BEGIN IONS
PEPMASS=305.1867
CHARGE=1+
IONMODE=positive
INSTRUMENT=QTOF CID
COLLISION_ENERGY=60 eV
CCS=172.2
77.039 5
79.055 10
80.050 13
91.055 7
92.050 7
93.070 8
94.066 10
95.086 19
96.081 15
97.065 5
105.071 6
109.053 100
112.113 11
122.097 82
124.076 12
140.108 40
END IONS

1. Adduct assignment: [M+H]+
2. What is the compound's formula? C17H24N2O3
3. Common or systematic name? 3-(1-acetylpiperidin-4-yl)-N-(2-methoxyphenyl)propanamide
4. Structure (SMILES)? O=C(C)N1CCC(CCC(=O)Nc2ccccc2OC)CC1
